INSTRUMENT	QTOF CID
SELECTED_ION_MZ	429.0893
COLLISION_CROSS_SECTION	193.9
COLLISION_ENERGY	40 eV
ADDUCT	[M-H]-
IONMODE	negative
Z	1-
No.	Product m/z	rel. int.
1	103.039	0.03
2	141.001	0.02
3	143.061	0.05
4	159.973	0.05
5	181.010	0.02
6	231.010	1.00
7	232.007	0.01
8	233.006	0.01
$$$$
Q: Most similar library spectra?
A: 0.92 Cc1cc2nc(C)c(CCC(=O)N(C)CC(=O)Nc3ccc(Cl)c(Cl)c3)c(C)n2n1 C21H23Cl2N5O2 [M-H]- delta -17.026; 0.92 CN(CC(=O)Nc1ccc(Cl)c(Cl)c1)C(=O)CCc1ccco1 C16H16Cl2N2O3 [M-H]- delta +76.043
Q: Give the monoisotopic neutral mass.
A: 430.0963
Q: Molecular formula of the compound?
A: C21H20Cl2N4O2
Q: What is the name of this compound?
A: N-{[(2,6-dichlorophenyl)carbamoyl]methyl}-N-methyl-3-(1-phenyl-1H-pyrazol-4-yl)propanamide
Q: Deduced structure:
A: Clc1cccc(Cl)c1NC(=O)CN(C)C(=O)CCc1cnn(-c2ccccc2)c1
